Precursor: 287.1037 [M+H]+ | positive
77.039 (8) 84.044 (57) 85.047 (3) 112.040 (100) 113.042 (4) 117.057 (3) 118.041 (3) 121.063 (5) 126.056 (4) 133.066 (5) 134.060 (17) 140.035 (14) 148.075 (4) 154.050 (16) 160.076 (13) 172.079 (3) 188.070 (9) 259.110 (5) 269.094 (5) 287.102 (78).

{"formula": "C15H14N2O4", "diagnostic_ions": "77.039 = phenyl", "name": "1-{[3-(4-methoxyphenyl)-1,2-oxazol-5-yl]methyl}pyrrolidine-2,5-dione", "smiles": "COc1ccc(-c2cc(CN3C(=O)CCC3=O)on2)cc1", "instrument": "Bruker timsTOF Pro 2", "collision_energy": "20/40/60 eV combined", "ccs": "167.9"}
